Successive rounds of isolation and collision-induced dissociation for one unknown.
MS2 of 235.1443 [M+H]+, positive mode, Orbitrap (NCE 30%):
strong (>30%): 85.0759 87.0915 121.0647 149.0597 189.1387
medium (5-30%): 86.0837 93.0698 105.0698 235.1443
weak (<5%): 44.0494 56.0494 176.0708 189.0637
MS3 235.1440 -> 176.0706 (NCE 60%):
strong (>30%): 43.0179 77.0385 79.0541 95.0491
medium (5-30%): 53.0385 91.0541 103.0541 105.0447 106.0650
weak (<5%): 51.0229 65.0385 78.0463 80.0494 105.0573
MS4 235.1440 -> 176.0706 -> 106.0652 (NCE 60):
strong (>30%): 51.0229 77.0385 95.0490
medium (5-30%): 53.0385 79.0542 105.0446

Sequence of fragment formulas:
C13H19N2O2+ -(C3H9N)-> C10H10NO2+ -(C3H2O2)-> C7H8N+
formula: C13H18N2O2
smiles: Cc1cccc(C(C(=O)O)N2CCNCC2)c1
